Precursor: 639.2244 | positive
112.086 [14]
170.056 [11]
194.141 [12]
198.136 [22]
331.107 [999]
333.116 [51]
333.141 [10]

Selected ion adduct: [2M+Na]+. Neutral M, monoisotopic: 308.1172. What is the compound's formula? C15H17FN2O4. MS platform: Bruker timsTOF Pro 2. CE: stepped 20/40/60 eV. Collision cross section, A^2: 236.9.
